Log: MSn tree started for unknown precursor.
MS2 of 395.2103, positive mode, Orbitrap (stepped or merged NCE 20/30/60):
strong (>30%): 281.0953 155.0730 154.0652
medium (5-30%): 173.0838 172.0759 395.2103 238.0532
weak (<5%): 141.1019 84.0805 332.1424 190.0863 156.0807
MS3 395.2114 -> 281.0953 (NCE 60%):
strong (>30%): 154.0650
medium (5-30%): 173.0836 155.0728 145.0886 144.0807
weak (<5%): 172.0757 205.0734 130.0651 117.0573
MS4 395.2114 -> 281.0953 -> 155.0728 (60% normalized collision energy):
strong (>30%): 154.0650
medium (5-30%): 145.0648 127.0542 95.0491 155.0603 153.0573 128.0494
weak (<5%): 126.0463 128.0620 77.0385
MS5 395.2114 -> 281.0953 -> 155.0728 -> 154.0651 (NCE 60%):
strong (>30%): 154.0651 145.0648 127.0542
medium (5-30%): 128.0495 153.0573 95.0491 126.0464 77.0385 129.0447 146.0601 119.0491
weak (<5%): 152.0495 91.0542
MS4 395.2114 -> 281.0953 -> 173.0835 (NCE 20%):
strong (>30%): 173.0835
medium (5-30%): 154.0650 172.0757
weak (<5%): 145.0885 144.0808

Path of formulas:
C19H31N4O3S+ -(C6H14N2)-> C13H17N2O3S+ -(C2H6NO2S)-> C11H11NO+
ADDUCT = [M+H]+
FORMULA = C19H30N4O3S
SMILES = C1C(NC)CCCN1C(=O)c1cc(S(=O)(=O)N(C)C)ccc1N1CCCC1
